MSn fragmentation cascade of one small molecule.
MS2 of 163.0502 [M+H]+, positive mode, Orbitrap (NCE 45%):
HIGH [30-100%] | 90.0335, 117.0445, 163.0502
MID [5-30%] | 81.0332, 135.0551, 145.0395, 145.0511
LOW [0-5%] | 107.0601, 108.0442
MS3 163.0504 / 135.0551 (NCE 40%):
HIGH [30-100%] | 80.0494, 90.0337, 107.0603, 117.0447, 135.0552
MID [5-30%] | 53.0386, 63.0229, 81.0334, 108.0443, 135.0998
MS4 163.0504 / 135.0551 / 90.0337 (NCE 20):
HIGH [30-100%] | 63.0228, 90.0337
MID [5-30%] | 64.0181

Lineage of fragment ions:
C8H7N2O2+, minus CO gives C7H7N2O+, minus CH3NO gives C6H4N+
Question: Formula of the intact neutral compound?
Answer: C8H6N2O2
Question: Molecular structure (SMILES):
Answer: [nH]1ncc2cccc(C(=O)O)c12
Question: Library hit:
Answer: 1H-Indazole-7-carboxylic acid
